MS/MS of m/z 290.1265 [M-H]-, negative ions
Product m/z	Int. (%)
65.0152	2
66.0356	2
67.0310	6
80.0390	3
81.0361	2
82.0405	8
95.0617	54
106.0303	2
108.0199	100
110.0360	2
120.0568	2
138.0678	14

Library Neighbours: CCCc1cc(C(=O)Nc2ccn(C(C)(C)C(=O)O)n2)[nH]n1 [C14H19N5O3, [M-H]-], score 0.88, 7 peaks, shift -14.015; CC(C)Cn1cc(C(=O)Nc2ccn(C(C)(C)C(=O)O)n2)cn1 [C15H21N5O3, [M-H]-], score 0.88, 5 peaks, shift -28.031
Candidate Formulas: C13H17N5O3 (+2.2 ppm), C12H22ClN3O3 (-4.1 ppm), C11H14FN9 (-6.3 ppm), C10H21N5O3S (-9.4 ppm); 17 CHNOPSFCl formulas within 10 ppm
Formula: C13H17N5O3
Fragments: 138.0678 C6H8N3O-, 108.0199 C4H2N3O-, 95.0617 C5H7N2-
Smiles: CCn1cc(C(=O)Nc2ccn(C(C)(C)C(=O)O)n2)cn1
Instrument: Bruker timsTOF Pro 2
Collision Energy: 60 eV
Ccs: 166.2
